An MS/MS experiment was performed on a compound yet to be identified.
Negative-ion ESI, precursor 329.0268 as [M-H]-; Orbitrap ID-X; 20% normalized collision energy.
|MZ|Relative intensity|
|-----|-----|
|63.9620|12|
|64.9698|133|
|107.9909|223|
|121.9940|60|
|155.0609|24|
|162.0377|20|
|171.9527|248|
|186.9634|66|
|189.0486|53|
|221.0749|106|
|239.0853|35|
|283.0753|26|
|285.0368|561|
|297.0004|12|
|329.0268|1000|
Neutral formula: C12H14N2O5S2
Q: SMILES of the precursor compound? COC1(C(=O)O)CCN(S(=O)(=O)c2ccc(C#N)s2)CC1
